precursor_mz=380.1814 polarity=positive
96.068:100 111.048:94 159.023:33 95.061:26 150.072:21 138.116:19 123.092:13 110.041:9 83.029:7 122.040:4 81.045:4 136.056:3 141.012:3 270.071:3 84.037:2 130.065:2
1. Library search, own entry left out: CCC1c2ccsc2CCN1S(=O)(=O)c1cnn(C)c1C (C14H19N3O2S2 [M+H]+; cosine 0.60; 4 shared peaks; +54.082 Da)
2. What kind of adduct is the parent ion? [M+H]+
3. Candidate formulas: C15H29ClF3NO4 (+1.1 ppm), C27H22FN (+1.3 ppm), C19H26FN3O2S (+3.0 ppm), C12H23F2N9OS (+7.1 ppm), C10H25F3N7O3P (+8.6 ppm); 75 CHNOPSFCl formulas within 10 ppm
4. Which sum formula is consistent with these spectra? C19H26FN3O2S
5. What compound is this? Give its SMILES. O=S(=O)(c1c(C)nn(C(C)C)c1C)N(c1ccccc1F)C1CCCC1
6. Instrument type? Bruker timsTOF Pro 2
7. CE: 60 eV
8. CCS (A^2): 184.7
